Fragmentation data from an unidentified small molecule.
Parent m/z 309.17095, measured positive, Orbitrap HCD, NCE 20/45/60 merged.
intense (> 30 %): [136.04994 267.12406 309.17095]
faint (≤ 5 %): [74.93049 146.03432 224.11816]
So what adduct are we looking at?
[M+H]+
Mass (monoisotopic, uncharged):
308.1637
Annotation, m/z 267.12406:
C15H15N4O+
Molecular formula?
C18H20N4O
What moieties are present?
aniline nitrogen, benzene ring, pyridine
Structure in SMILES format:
O=c1c(Nc2cc(C)cc(C)c2)nc2ccncc2n1C(C)C
Compound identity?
2-[(3,5-DIMETHYLPHENYL)AMINO]-4-(PROPAN-2-YL)-3H,4H-PYRIDO[3,4-B]PYRAZIN-3-ONE
